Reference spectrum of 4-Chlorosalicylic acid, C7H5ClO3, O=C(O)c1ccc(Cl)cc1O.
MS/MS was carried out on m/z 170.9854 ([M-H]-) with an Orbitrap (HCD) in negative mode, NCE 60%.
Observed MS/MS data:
41.0029: 10
63.0236: 10 <C5H3->
65.0028: 44
91.0185: 100 <C6H3O->
126.9951: 23 <C6H4ClO->
